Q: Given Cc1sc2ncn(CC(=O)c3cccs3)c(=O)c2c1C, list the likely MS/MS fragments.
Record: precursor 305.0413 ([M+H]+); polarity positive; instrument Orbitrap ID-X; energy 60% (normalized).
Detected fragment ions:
#ProductMz	rel_int	assignment
248.0197	8
193.0427	8	C9H9N2OS+
181.0428	8	C8H9N2OS+
166.0318	7
163.0321	100	C8H7N2S+
154.0317	62
138.0368	5
126.0368	43
99.0259	12	C5H7S+
97.0103	90	C5H5S+
93.0569	8
92.0491	8
